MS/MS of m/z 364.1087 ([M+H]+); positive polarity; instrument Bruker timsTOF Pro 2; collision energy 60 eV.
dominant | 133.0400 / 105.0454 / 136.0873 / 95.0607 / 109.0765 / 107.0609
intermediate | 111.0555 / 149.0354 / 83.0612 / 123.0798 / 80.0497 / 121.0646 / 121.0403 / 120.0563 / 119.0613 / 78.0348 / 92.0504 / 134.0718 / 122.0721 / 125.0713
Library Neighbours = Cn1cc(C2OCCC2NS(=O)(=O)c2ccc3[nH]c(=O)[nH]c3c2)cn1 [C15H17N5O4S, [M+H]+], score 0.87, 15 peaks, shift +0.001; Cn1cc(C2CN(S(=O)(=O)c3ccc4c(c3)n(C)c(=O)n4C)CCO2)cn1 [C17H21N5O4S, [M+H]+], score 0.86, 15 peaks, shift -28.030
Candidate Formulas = C15H17N5O4S (+3.6 ppm), C10H15ClF5N7 (+4.6 ppm), C21H12F3N3 (+8.5 ppm); 109 CHNOPSFCl formulas within 10 ppm
Formula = C15H17N5O4S
Fragments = 136.0873 C7H10N3+; 133.0400 C7H5N2O+; 109.0765 C6H9N2+; 105.0454 C6H5N2+; 95.0607 C5H7N2+
Smiles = Cn1cc(C2CN(S(=O)(=O)c3ccc4[nH]c(=O)[nH]c4c3)CCO2)cn1
